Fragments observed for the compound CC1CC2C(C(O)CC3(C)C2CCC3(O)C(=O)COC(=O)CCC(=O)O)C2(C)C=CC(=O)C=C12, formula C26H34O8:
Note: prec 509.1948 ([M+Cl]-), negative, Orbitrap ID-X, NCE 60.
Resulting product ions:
125.060 27
186.068 9
201.091 19
294.125 78
309.148 100
325.180 8
327.159 9
343.190 16
